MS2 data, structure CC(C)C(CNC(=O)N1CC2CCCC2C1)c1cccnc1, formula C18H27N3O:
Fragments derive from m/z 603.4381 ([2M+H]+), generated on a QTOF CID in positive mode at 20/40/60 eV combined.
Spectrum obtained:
112.1125 26 C7H14N+
191.1194 6 C11H15N2O+
302.2238 100 C18H28N3O+
Ion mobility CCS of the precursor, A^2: 250.7
